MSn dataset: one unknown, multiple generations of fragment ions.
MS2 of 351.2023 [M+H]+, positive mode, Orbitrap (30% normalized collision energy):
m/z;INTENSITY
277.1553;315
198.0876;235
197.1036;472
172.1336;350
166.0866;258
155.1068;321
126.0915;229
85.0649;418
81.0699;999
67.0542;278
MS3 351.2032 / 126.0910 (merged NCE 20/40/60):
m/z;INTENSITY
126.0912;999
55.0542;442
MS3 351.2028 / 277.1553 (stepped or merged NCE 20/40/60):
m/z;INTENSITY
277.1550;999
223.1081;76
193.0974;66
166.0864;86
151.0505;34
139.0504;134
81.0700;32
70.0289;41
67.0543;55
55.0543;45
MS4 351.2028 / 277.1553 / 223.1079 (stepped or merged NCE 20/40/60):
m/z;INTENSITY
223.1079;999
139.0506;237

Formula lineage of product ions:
C17H27N4O4+, minus C10H15N3O3 gives C7H12NO+
1. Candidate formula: C17H26N4O4
2. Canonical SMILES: O=C(NC1CCC(C(=O)OCC)CC1)c1cn(C2CCOCC2)nn1
